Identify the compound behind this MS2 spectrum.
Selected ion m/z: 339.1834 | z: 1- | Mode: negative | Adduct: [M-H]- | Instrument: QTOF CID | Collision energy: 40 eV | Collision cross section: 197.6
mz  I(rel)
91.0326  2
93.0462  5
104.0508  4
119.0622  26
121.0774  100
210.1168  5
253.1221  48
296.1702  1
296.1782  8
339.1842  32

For [M-H]- the neutral molecule weighs 339.1834 + 1.0073 = 340.1907.
Formula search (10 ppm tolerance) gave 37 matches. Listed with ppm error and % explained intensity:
C19H24N4O2 +2.2 ppm, 99%
C12H21FN10O +6.7 ppm, 99%
C17H23F3N4 +9.4 ppm, 94%
Tied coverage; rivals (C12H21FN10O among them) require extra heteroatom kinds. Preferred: C19H24N4O2, +2.2 ppm, RDBE 10.
Here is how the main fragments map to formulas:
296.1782 C18H22N3O-, loss of isocyanic acid (CHNO)
121.0774 C7H9N2-, loss of C12H14N2O2
119.0622 C7H7N2-, loss of C12H16N2O2
104.0508 C7H6N-, loss of C12H17N3O2
93.0462 C5H5N2-, loss of C14H18N2O2
Taken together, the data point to N-{4-[(morpholin-4-yl)methyl]phenyl}-4,5,6,7-tetrahydro-2H-indazole-3-carboxamide (C19H24N4O2; O=C(Nc1ccc(CN2CCOCC2)cc1)c1[nH]nc2c1CCCC2).
